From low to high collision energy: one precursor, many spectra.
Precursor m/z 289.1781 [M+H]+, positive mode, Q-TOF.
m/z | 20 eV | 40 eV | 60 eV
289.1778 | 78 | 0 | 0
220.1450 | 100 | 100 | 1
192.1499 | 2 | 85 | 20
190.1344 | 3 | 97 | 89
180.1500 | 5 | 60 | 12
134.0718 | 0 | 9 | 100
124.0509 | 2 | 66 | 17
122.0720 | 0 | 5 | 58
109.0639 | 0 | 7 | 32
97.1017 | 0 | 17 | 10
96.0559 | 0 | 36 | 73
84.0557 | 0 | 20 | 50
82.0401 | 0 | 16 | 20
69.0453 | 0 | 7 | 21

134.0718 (C7H8N3+) becomes the base peak at high energy, while 220.1450 (C12H18N3O+) holds that role at low energy.
Q: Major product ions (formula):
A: 220.1450 C12H18N3O+, 192.1499 C11H18N3+, 190.1344 C11H16N3+, 180.1500 C10H18N3+, 134.0718 C7H8N3+, 124.0509 C5H6N3O+, 122.0720 C6H8N3+, 97.1017 C7H13+
Q: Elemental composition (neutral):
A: C14H20N6O
Q: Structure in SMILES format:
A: O=C(Cn1cncn1)Nc1cc(C2CCCCCC2)[nH]n1
Q: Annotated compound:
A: N-(5-cycloheptyl-1H-pyrazol-3-yl)-2-(1H-1,2,4-triazol-1-yl)acetamide
